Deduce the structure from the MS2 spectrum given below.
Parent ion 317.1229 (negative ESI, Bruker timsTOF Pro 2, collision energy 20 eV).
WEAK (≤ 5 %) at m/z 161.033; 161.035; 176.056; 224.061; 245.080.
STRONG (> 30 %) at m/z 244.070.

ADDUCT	[M-H]-
FORMULA	C13H17F3N4O2
SMILES	C1CCN(c2ccc(C(F)(F)F)nn2)CC1(O)CC(=O)NC
NAME	2-{3-hydroxy-1-[6-(trifluoromethyl)pyridazin-3-yl]piperidin-3-yl}-N-methylacetamide
